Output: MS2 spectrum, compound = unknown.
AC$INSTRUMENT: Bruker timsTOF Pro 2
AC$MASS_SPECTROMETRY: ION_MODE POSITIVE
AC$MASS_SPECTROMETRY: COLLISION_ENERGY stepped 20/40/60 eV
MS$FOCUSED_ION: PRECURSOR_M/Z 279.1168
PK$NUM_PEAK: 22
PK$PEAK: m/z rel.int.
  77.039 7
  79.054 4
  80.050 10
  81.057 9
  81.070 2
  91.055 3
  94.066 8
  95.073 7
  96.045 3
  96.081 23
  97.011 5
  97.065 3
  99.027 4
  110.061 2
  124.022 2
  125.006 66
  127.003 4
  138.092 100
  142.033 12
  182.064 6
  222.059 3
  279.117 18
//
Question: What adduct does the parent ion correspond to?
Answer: [M+H]+
Question: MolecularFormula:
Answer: C14H18N2O2S
Question: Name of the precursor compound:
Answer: N-[1-(3,5-dimethyl-1,2-oxazol-4-yl)propyl]-5-methylthiophene-2-carboxamide
Question: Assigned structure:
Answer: CCC(NC(=O)c1ccc(C)s1)c1c(C)noc1C
